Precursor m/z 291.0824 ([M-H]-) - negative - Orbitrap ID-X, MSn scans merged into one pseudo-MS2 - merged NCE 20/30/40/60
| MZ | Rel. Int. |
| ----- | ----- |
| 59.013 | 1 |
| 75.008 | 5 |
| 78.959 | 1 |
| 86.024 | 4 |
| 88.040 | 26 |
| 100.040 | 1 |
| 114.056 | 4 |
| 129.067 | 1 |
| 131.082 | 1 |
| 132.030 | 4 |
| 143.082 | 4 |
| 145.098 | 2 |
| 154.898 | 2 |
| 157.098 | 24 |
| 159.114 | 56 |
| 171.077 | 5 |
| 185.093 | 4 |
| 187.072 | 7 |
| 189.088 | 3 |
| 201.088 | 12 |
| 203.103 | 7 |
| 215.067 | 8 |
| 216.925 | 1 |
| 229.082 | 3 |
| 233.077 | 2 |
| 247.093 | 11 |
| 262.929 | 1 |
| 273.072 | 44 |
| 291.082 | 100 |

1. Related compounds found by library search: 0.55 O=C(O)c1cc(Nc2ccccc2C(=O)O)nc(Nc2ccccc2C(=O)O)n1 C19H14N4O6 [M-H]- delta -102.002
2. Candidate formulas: C19H13FO2 (-1.0 ppm), C8H18F2N2O5S (-2.6 ppm), C10H16N2O8 (-3.4 ppm); 24 CHNOPSFCl formulas within 5 ppm
3. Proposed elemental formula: C10H16N2O8
4. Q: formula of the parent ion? C10H15N2O8-
5. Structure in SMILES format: O=C(O)CN(CCN(CC(=O)O)CC(=O)O)CC(=O)O
6. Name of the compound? EDTA
7. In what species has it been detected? Perilla frutescens, Microcystis aeruginosa
